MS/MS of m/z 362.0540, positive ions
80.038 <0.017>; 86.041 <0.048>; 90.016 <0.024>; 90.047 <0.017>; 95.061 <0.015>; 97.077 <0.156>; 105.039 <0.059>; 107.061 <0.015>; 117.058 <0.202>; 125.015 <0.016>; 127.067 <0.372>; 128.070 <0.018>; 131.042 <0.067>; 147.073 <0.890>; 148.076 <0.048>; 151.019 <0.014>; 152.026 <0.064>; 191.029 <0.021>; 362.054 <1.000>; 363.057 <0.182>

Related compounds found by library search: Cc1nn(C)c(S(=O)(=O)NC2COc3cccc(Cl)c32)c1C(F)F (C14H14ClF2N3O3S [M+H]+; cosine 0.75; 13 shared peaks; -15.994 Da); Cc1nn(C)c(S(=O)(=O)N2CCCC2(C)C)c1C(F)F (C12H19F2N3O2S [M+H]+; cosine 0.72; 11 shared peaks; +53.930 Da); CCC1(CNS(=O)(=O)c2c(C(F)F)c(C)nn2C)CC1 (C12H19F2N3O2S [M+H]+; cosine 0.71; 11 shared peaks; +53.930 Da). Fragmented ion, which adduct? [M+H]+. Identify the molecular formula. C14H14ClF2N3O2S. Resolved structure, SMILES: C1c2c(Cl)cccc2CN1S(=O)(=O)c1c(C(F)F)c(C)nn1C. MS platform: Bruker timsTOF Pro 2. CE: 20/40/60 eV combined. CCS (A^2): 175.9.
